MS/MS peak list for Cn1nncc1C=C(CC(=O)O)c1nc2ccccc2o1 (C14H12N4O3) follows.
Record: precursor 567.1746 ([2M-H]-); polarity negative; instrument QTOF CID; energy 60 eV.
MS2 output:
mz,intensity
104.050,7
108.044,4
118.029,100
144.045,5
158.071,3
181.031,3
182.063,48
183.093,7
184.053,4
184.075,19
197.061,3
211.087,17
CCS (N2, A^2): 230.1
